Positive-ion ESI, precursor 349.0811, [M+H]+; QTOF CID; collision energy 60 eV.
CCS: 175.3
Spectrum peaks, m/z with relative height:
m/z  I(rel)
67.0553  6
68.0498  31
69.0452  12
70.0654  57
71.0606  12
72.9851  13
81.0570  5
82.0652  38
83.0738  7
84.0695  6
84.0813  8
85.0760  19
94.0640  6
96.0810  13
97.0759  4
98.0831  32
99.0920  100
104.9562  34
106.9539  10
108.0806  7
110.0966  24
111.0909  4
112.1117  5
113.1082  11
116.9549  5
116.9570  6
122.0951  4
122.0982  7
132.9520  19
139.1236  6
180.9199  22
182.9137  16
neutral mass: 348.0733
precursor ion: C14H22ClN2O2S2+
fragments: 180.9199 C4H2ClO2S2+, 110.0966 C7H12N+, 99.0920 C5H11N2+, 98.0831 C5H10N2+, 96.0810 C6H10N+, 82.0652 C5H8N+, 70.0654 C4H8N+, 68.0498 C4H6N+
formula: C14H21ClN2O2S2
rdbe: 5
groups: tertiary amine, sulfonamide, thiophene, aryl chloride
smiles: C(C1CCC1)N1CCCN(S(=O)(=O)c2ccc(Cl)s2)CC1
